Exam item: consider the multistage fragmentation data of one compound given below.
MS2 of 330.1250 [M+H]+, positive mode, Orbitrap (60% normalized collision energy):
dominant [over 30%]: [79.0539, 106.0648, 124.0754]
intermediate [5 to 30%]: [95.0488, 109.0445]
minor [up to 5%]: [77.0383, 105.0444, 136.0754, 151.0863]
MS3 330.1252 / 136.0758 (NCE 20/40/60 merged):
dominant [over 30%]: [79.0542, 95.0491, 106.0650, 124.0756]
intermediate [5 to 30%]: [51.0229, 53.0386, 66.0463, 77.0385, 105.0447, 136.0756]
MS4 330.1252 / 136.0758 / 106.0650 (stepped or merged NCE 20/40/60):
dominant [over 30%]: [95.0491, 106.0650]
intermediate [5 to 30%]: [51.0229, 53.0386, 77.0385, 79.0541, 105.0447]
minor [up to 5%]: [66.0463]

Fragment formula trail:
C17H17FN3O3+, minus C9H7FN2O2 gives C8H10NO+, minus CH2O gives C7H8N+
formula: C17H16FN3O3
smiles: c1cc(Cc2noc(=O)n2Cc2nc(C)ccc2OC)ccc1F
